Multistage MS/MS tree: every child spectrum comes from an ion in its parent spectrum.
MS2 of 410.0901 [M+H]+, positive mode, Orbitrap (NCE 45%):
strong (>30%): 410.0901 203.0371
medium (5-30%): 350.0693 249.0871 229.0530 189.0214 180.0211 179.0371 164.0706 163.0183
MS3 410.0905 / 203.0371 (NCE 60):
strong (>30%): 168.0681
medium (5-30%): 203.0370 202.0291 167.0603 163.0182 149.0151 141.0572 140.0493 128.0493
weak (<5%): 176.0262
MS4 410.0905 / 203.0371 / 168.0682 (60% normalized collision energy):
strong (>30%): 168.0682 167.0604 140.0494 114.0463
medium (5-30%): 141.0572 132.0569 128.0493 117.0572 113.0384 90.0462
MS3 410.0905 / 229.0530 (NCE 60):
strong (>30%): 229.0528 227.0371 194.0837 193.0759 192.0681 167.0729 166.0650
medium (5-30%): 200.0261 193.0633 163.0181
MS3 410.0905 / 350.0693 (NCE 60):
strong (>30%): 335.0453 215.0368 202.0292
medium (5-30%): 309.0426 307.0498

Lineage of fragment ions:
C21H17ClN3O4+, minus C2H4O2 gives C19H13ClN3O2+
formula	C21H16ClN3O4
name	1-(7-Chloroquinolin-4-yl)-5-(2,6-dimethoxyphenyl)-1H-pyrazole-3-carboxylic acid
smiles	COc1cccc(OC)c1-c1cc(C(=O)O)nn1-c1ccnc2cc(Cl)ccc12
